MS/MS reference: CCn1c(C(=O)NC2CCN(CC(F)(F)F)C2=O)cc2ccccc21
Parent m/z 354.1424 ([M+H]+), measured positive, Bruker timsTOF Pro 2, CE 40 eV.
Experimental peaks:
m/z,intensidad
117.0700,2
143.0737,2
144.0813,23
154.0656,29
172.0763,100
